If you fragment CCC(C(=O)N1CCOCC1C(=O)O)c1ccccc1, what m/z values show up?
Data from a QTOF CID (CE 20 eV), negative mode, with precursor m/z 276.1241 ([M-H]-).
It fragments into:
- Intense (over 30%): 119.087,163.076
- Moderate (5 to 30%): 130.051,276.124
- Faint (up to 5%): 232.133,86.062
Collision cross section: 166.9
